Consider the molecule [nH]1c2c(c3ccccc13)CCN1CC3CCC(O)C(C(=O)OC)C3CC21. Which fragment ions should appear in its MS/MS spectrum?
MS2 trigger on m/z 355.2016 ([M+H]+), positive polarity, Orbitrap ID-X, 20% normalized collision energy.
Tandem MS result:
355.2014 <100> [C21H27N2O3+]
144.0809 <24> [C10H10N+]
212.1283 <19> [C11H18NO3+]
224.1284 <3> [C12H18NO3+]
